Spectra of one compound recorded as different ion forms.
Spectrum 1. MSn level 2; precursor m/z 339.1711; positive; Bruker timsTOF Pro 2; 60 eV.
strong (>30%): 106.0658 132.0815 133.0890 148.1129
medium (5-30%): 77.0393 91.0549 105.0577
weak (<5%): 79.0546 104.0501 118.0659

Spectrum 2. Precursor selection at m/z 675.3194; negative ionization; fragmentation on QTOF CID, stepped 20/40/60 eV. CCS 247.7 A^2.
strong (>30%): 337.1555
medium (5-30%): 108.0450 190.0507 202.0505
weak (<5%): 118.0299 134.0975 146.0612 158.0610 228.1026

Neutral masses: 338.1638 from 339.1711 as [M+H]+; 338.1633 from 675.3194 as [2M-H]-.
{"formula": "C20H22N2O3", "fragments": "from the [2M-H]- precursor, 337.1555 C20H21N2O3-, 202.0505 C11H8NO3-, 190.0507 C10H8NO3-, 158.0610 C10H8NO-, 108.0450 C6H6NO-", "smiles": "CC(C)c1cccc(N2CC(C(=O)Nc3ccccc3O)CC2=O)c1"}
